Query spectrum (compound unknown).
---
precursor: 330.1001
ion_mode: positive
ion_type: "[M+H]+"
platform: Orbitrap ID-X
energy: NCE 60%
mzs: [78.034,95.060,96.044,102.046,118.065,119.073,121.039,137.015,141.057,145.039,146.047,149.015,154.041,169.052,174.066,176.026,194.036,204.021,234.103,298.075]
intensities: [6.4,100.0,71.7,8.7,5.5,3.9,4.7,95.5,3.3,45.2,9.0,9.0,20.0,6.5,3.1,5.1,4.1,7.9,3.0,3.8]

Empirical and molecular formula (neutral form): C17H16ClN3O2. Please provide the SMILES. COC(CNc1cc(=O)n2ccccc2n1)c1ccccc1Cl.
